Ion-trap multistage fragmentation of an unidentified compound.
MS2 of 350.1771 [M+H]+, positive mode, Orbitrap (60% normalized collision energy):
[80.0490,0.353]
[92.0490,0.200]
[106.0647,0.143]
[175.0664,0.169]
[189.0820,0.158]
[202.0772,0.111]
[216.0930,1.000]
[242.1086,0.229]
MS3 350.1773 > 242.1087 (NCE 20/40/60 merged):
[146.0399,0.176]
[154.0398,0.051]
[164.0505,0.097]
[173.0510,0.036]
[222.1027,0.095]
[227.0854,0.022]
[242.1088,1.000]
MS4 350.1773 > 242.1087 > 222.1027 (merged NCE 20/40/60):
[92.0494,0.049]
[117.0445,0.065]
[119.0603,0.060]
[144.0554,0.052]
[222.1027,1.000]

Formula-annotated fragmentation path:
C20H21FN5+ -(C6H8N2)-> C14H13FN3+ -(FH)-> C14H12N3+
{"formula": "C20H20FN5", "smiles": "n1cnc(-c2ccccc2)c(F)c1N1CCN(Cc2ccncc2)CC1"}
